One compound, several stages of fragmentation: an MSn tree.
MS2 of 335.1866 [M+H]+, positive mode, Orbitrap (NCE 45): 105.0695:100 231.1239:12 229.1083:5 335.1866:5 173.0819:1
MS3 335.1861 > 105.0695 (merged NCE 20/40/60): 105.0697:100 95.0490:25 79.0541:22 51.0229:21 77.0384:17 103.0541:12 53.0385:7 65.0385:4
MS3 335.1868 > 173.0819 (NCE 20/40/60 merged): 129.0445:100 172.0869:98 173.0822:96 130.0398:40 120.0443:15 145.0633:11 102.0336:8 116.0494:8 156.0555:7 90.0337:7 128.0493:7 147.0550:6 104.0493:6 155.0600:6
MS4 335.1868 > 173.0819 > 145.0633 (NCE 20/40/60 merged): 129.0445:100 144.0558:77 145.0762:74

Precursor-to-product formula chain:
C20H23N4O+ -(C12H14N4O)-> C8H9+
C20H23N4O+ -(C11H14O)-> C9H9N4+ -(CH2N)-> C8H7N3+
Question: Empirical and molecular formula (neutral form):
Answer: C20H22N4O
Question: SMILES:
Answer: Cc1ccc(CNc2nnc(N3CCOCC3)c3ccccc23)cc1
Question: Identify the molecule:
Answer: N-[(4-METHYLPHENYL)METHYL]-4-(MORPHOLIN-4-YL)PHTHALAZIN-1-AMINE
